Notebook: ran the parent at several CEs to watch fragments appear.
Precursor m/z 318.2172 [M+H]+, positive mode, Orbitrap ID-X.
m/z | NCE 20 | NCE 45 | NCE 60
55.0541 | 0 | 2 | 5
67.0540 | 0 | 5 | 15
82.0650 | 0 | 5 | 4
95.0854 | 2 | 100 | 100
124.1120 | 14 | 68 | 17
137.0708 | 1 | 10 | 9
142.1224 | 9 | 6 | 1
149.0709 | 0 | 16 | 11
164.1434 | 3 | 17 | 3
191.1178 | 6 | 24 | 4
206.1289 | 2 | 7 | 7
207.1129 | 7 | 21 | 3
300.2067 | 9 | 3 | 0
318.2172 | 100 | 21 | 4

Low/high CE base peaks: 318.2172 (C18H28N3O2+) / 95.0854 (C7H11+).
What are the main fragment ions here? 191.1178 C11H15N2O+; 164.1434 C11H18N+; 149.0709 C8H9N2O+; 137.0708 C7H9N2O+; 124.1120 C8H14N+; 95.0854 C7H11+; 67.0540 C5H7+. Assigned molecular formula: C18H27N3O2. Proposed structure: O=c1ccc(C2CC2)nn1CC1CN(CC2(O)CCCCC2)C1.
